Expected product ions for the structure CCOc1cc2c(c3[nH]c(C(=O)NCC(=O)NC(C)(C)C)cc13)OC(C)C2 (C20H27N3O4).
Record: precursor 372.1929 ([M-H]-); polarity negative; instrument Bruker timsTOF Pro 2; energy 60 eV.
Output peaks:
328.1300 <10> (C17H18N3O4-)
245.1167 <21>
229.0629 <6> (C12H9N2O3-)
186.0553 <29> (C11H8NO2-)
172.0400 <100> (C10H6NO2-)
168.0454 <21> (C11H6NO-)
155.0824 <7> (C7H11N2O2-)
144.0460 <19> (C9H6NO-)
Ion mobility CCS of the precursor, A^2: 210.2
